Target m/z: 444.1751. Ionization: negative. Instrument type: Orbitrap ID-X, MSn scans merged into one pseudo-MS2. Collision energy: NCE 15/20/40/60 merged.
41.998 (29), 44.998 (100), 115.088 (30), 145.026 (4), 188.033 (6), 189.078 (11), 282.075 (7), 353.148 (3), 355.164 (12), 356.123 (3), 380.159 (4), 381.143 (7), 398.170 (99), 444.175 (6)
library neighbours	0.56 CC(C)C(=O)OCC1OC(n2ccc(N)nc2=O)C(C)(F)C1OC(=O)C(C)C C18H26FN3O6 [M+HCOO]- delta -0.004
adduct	[M+HCOO]-
formula	C19H24F3N3O3
neutral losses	CH2O2 (formic acid from the adduct) to 398.170
diagnostic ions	41.998 = cyanate
smiles	CC(C)N(CC(N)=O)C(=O)C1CCN(C(=O)c2ccc(C(F)(F)F)cc2)CC1
